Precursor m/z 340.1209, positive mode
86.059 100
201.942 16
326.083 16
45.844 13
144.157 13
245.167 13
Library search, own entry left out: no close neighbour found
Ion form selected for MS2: [M+H]+
Deduce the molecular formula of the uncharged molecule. C16H21NO5S
Annotate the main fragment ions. 86.059 C4H8NO+
Assigned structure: O=S(=O)(c1cccc(CC(=O)O)c1)N1CCOC2(CCCC2)C1
Instrument: Bruker timsTOF Pro 2
Energy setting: 60 eV
CCS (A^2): 243.1
